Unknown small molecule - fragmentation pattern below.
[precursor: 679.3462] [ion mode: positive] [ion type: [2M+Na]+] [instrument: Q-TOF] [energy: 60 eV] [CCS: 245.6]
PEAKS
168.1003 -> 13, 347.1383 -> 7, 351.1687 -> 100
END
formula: C19H24N2O3
smiles: O=C(NCc1cccc2ccccc12)N1CCCC(OCCO)C1
